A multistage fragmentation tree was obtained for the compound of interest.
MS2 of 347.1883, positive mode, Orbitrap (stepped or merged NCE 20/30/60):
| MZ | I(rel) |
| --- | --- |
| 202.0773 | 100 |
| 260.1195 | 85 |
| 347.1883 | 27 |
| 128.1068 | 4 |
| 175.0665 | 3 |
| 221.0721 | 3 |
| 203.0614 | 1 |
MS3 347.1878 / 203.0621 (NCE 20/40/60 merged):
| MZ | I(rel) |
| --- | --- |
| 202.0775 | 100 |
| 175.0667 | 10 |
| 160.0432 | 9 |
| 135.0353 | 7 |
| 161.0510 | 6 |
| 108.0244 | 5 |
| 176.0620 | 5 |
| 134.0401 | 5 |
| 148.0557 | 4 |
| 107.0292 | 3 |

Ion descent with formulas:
C18H24FN4O2+, minus C7H16N2O gives C11H8FN2O+
ADDUCT	[M+H]+
FORMULA	C18H23FN4O2
SMILES	Cc1nc2cc(F)cc(C(=O)NC(C)CN3CCOCC3)c2nc1C
